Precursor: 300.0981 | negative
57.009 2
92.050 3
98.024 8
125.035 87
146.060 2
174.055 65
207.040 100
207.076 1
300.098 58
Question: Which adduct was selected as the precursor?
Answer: [M-H]-
Question: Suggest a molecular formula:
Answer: C15H15N3O4
Question: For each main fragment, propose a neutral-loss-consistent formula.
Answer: 207.040 C9H7N2O4-; 174.055 C10H8NO2-; 125.035 C5H5N2O2-
Question: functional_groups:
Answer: amide, benzene ring, furan
Question: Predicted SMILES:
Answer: O=C(CCC(=O)Nc1ccccc1)NNC(=O)c1ccco1
Question: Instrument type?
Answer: Orbitrap ID-X
Question: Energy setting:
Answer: NCE 20
